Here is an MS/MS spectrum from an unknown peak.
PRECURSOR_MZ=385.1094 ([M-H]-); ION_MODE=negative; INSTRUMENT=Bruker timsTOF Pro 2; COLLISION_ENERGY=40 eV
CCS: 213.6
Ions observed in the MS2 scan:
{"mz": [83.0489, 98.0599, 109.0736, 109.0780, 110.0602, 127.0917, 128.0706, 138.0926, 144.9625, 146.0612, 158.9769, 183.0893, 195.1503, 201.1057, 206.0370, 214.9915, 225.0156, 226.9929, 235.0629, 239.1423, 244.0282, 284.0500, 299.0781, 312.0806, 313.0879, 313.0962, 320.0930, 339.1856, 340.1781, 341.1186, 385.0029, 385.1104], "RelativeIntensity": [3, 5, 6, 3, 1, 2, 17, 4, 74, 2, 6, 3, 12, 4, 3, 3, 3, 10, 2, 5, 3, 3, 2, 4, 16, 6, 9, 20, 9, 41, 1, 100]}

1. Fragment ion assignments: 341.1186 C17H23Cl2N2O-, 144.9625 C6H3Cl2-, 128.0706 C6H10NO2-
2. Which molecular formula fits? C18H24Cl2N2O3
3. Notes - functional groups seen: carboxylic acid; amide; secondary amine; benzene ring; piperidine; aryl chloride
4. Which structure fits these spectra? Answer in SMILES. CCC(CC)(NC(=O)C1CCC(C(=O)O)NC1)c1ccc(Cl)c(Cl)c1
